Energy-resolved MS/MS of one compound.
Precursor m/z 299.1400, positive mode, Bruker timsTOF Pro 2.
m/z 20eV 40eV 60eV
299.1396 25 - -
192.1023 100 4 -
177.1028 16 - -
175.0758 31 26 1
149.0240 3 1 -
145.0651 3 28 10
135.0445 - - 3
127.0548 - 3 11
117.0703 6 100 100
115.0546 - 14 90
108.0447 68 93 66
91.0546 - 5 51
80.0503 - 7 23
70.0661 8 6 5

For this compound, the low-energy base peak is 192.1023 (C11H14NO2+) and the high-energy base peak is 117.0703 (C9H9+).
ADDUCT: [M+H]+
FRAGMENTS: 192.1023 C11H14NO2+, 177.1028 C10H13N2O+, 175.0758 C11H11O2+, 145.0651 C10H9O+, 127.0548 C10H7+, 117.0703 C9H9+, 115.0546 C9H7+, 108.0447 C6H6NO+
FORMULA: C17H18N2O3
SMILES: N1(C(=O)c2[nH]ccc2C)CCCC1c1ccc2c(c1)OCO2
